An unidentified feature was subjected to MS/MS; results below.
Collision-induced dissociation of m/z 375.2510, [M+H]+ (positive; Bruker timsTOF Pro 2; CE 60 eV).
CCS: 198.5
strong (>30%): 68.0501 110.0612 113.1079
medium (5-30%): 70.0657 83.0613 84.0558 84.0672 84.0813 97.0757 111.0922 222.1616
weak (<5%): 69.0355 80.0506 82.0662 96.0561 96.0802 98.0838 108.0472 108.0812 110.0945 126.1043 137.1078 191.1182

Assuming [M+H]+, what neutral mass results? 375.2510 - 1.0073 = 374.2437 Da.
Mass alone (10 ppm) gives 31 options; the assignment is C19H30N6O2, error +1.9 ppm, RDBE 8.
Peak-by-peak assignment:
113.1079 C6H13N2+, loss of C13H18N4O2
110.0612 C6H8NO+, loss of C13H23N5O
84.0813 C5H10N+, loss of C14H21N5O2
84.0558 C3H6N3+, loss of C16H25N3O2
68.0501 C4H6N+, loss of C15H25N5O2
All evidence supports C19H30N6O2 with the connectivity Cc1noc(C)c1CN1CCN(C(C)C(=O)Nc2ccnn2C(C)C)CC1.
